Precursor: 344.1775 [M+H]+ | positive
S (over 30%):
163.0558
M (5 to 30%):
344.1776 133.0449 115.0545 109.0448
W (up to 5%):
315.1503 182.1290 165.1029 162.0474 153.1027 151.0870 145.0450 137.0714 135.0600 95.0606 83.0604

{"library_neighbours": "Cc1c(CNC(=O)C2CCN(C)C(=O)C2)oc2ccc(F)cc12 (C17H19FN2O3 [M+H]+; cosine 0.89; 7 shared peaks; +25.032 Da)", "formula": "C19H22FN3O2", "smiles": "n1ccc(C2OCCC2CNCc2oc3ccc(F)cc3c2C)n1C", "instrument": "Bruker timsTOF Pro 2", "collision_energy": "20/40/60 eV combined", "ccs": "173.2"}
